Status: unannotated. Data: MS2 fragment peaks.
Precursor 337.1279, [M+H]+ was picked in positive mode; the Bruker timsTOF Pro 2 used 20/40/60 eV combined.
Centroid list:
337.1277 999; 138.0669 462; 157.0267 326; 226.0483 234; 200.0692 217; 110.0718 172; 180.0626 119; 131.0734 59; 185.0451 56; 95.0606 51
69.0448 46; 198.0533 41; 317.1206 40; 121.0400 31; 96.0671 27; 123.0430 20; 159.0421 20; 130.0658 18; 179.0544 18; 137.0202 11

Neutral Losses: FH (hydrogen fluoride) to 317.1206
Formula: C16H15F3N4O
Smiles: Cc1n[nH]c(C)c1NC(=O)c1cc2cc(C(F)(F)F)ccc2n1C
